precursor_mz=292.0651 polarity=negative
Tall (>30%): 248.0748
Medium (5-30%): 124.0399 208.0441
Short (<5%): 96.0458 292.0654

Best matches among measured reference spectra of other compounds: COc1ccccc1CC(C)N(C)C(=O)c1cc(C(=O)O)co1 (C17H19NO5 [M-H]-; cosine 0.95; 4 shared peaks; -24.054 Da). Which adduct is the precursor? [M-H]-. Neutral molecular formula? C14H15NO4S. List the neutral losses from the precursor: CO2 (carbon dioxide) to 248.0748. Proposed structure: CC(Cc1ccsc1)N(C)C(=O)c1cc(C(=O)O)co1. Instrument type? Bruker timsTOF Pro 2. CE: 20 eV. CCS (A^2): 175.0.
